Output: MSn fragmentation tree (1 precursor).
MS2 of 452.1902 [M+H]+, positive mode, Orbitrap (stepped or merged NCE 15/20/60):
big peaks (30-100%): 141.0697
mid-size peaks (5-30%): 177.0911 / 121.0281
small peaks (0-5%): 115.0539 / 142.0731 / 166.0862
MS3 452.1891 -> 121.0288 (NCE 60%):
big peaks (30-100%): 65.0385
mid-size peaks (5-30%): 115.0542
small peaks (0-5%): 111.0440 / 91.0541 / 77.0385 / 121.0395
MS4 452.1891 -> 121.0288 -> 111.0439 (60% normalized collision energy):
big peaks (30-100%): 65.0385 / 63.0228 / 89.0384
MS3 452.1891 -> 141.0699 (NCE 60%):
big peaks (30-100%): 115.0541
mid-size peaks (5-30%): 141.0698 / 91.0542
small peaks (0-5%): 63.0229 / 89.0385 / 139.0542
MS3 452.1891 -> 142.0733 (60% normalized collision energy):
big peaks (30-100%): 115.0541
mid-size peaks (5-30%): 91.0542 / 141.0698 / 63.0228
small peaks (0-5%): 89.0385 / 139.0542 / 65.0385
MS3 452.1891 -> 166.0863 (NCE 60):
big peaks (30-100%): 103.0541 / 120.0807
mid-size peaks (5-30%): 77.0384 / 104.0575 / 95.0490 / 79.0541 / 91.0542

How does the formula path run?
C26H30NO4S+ -(C19H25NO2S)-> C7H5O2+
C26H30NO4S+ -(C15H21NO4S)-> C11H9+
Formula	C26H29NO4S
Smiles	CC(C)COc1ccc(C(=O)N(Cc2cccc3ccccc23)C2CCS(=O)(=O)C2)cc1
